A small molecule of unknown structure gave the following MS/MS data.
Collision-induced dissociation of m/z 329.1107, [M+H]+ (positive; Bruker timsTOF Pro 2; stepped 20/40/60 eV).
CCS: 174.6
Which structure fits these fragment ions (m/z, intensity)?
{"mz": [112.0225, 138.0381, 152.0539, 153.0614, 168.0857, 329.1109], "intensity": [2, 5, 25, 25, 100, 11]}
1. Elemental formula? C13H20N4O2S2
2. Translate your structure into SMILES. CC(NS(=O)(=O)c1cnn(C)c1)c1nc(C(C)(C)C)cs1
3. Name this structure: N-[1-(4-tert-butyl-1,3-thiazol-2-yl)ethyl]-1-methyl-1H-pyrazole-4-sulfonamide
